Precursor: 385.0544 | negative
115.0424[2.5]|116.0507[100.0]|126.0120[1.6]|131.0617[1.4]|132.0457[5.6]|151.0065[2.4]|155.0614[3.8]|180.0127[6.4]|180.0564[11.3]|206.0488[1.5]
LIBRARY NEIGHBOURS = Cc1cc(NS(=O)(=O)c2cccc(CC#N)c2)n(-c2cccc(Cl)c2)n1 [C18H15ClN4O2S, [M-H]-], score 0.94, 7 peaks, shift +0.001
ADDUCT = [M-H]-
NEUTRAL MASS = 386.0604
FORMULA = C18H15ClN4O2S
PRECURSOR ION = C18H14ClN4O2S-
SMILES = Cc1cc(NS(=O)(=O)c2cccc(CC#N)c2)n(-c2ccc(Cl)cc2)n1
INSTRUMENT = Bruker timsTOF Pro 2
COLLISION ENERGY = 60 eV
CCS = 188.8
